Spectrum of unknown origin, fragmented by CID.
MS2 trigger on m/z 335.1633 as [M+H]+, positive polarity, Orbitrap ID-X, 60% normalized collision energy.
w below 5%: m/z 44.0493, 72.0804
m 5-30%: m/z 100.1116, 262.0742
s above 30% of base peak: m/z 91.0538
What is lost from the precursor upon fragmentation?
C4H11N (diethylamine) to 262.0742
Q: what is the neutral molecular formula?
C17H23ClN4O
What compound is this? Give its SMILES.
CCN(CC)CCn1ncc(NCc2ccccc2)c(Cl)c1=O
Which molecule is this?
5-(benzylamino)-4-chloro-2-[2-(diethylamino)ethyl]-3(2H)-pyridazinone
